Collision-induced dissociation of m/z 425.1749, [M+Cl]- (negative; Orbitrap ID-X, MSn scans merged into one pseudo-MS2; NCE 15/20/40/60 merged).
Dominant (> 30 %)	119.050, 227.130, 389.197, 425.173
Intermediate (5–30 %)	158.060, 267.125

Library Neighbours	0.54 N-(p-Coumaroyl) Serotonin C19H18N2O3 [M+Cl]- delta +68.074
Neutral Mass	390.2056
Candidate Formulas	C23H26N4O2 (-0.2 ppm), C20H27FN4O3 (-3.1 ppm), C20H32F2O3S (+3.8 ppm), C12H28F2N6O6 (+4.3 ppm); 39 CHNOPSFCl formulas within 5 ppm
Formula	C23H26N4O2
Fragments	389.197 C23H25N4O2-, 267.125 C15H15N4O-, 227.130 C13H15N4-, 158.060 C8H6N4-, 119.050 C8H7O-
Neutral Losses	ClH (hydrogen chloride) to 389.197
Rdbe	13
Smiles	COc1ccc(CCC(=O)Nc2ccc3ncnc(N4CCCCC4)c3c2)cc1
Name	3-(4-METHOXYPHENYL)-N-[4-(PIPERIDIN-1-YL)QUINAZOLIN-6-YL]PROPANAMIDE
